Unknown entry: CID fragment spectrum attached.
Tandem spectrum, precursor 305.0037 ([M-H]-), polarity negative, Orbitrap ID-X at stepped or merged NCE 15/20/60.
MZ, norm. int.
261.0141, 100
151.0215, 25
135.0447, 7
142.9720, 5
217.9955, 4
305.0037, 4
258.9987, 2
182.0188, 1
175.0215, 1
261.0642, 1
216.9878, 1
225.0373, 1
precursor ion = C15H10ClO3S-
neutral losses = CO2 (carbon dioxide) to 261.0141
formula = C15H11ClO3S
rdbe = 10
smiles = OC(=O)c1cc(Cl)ccc1Sc1ccc(C(C)=O)cc1
